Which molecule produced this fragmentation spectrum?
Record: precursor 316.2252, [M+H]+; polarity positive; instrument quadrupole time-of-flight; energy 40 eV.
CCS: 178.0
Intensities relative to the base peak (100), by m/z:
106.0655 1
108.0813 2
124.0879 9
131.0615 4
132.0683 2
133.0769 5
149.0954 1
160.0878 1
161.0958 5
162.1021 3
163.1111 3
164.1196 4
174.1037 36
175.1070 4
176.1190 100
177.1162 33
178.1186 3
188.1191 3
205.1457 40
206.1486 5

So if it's [M+H]+, the molecule itself is 316.2252 - 1.0073 = 315.2179 Da.
Candidates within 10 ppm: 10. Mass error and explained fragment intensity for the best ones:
C13H26FN7O -1.2 ppm, 24%
C16H25N7 +2.5 ppm, 94%
C20H29NO2 -6.0 ppm, 46%
C15H29N3O4 +6.7 ppm, 21%
m/z 133.0769 is explained by C16H25N7 as C8H9N2+; no subformula of C20H29NO2 matches it.
Consensus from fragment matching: C16H25N7 (+2.5 ppm error, RDBE 8).
Fragment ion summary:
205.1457 C11H17N4+, loss of C5H9N3
177.1162 C9H13N4+, loss of C7H13N3
176.1190 C10H14N3+, loss of C6H12N4
174.1037 C10H12N3+, loss of C6H14N4
124.0879 C6H10N3+, loss of C10H16N4
Record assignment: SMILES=C1(c2ccc(N(C)C)nn2)CCCN1Cc1nnc(C)n1CC; formula=C16H25N7
